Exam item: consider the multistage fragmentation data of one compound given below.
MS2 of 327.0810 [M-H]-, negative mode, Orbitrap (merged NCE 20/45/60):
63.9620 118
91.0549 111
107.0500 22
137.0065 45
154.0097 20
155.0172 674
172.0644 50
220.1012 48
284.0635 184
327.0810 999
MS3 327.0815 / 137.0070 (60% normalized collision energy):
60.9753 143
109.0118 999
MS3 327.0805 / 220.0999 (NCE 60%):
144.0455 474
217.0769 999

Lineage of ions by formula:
C17H15N2O3S-, minus C10H10N2O2 gives C7H5OS-
Which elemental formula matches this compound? C17H16N2O3S. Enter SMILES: Cc1ncc(-c2ccc(NS(=O)(=O)c3ccccc3C)cc2)o1.
